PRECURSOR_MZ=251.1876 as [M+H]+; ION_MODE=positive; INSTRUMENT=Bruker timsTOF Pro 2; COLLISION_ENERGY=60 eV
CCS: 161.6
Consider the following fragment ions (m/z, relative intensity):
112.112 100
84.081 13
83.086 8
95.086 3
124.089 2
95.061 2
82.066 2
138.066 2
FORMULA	C13H22N4O
SMILES	Cc1cc(NC(=O)CN2CCCCC2C)n(C)n1
NAME	N-(1,3-dimethyl-1H-pyrazol-5-yl)-2-(2-methylpiperidin-1-yl)acetamide
